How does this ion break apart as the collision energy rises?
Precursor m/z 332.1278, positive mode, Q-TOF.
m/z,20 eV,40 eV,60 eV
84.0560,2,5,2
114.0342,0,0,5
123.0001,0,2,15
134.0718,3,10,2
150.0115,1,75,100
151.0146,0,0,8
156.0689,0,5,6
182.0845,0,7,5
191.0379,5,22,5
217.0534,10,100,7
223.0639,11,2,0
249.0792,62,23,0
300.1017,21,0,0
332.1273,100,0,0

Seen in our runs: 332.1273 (C16H19ClN5O+) tops the low-energy scan, 150.0115 (C8H5ClN+) tops the high-energy scan.
Adduct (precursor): [M+H]+
Identify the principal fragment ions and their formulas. 300.1017 C15H15ClN5+; 249.0792 C13H14ClN2O+; 223.0639 C11H12ClN2O+; 217.0534 C12H10ClN2+; 191.0379 C10H8ClN2+; 150.0115 C8H5ClN+; 134.0718 C7H8N3+; 123.0001 C7H4Cl+
What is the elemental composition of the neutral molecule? C16H18ClN5O
Top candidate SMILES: COC1CC(c2nc(C)n[nH]2)N(Cc2ccc(Cl)cc2C#N)C1
Name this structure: 5-chloro-2-{[(2S,4R)-4-methoxy-2-(3-methyl-1H-1,2,4-triazol-5-yl)pyrrolidin-1-yl]methyl}benzonitrile
